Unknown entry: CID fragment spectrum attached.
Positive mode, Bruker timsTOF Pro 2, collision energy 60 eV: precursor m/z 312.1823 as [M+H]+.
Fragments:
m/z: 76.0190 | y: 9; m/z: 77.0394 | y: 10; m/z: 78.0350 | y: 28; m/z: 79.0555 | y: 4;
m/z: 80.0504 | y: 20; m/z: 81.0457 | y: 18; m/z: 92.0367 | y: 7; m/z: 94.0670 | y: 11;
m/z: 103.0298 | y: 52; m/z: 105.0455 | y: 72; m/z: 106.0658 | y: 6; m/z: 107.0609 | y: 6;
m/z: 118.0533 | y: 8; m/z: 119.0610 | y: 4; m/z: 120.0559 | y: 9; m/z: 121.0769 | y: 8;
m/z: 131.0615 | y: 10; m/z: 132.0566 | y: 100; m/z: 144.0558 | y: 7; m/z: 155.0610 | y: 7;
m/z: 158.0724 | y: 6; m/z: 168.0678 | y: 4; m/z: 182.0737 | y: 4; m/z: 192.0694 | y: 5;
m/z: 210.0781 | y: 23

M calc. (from [M+H]+): 312.1823 - 1.0073 = 311.1750 Da
With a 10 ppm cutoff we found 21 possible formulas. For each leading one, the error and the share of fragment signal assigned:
C17H21N5O +1.3 ppm, 97%
C14H22FN5O2 -2.3 ppm, 88%
C15H26N3O2P -4.0 ppm, 87%
Formula C17H21N5O matches the most product ion signal (+1.3 ppm, 10 rings plus double bonds).
Formulas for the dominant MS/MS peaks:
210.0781 C11H8N5+, loss of C6H14O
132.0566 C7H6N3+, loss of C10H16N2O
105.0455 C6H5N2+, loss of C11H17N3O
103.0298 C6H3N2+, loss of C11H19N3O
78.0350 C5H4N+, loss of C12H18N4O
The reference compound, CC(C)n1cc(C2CN(c3ncccc3C#N)CC2CO)cn1, has the formula C17H21N5O.
